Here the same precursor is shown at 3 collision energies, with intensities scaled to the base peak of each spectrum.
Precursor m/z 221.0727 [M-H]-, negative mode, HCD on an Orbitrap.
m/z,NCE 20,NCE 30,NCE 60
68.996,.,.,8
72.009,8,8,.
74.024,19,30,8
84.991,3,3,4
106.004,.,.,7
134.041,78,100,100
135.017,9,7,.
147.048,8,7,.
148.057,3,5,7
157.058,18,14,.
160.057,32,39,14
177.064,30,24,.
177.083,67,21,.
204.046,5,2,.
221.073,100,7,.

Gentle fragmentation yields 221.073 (C11H10FN2O2-) as the main ion, while stronger fragmentation makes 134.041 (C8H5FN-) the main ion.
FORMULA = C11H11FN2O2
SMILES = NC(Cc1c[nH]c2cc(F)ccc12)C(=O)O
NAME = 6-Fluoro-DL-tryptophan
